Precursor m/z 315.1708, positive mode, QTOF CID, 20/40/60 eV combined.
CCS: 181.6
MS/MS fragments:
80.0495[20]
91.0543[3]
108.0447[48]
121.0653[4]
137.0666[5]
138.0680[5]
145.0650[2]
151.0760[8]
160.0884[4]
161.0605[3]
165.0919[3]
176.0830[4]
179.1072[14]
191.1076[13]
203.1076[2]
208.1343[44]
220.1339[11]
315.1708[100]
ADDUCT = [M+H]+
FORMULA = C18H22N2O3
SMILES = COc1cc(OC)cc(C2CCN(Cc3ncccc3O)C2)c1
